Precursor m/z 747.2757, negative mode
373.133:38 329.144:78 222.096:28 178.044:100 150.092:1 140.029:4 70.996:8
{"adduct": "[2M-H]-", "formula": "C18H22N4O3S", "smiles": "c1(-c2nc(C)c(C(=O)N3C(C(=O)O)CC4CCCCC43)s2)cnn(C)c1", "instrument": "Bruker timsTOF Pro 2", "collision_energy": "60 eV", "ccs": "263.3"}
